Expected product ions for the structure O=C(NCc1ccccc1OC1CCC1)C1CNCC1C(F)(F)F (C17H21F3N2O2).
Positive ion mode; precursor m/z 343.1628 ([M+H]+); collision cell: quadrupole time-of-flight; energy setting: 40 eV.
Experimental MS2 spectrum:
107.050(100)
133.066(83)
91.055(67)
119.050(66)
166.048(65)
105.070(47)
161.097(42)
146.073(23)
Ion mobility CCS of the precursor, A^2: 180.4
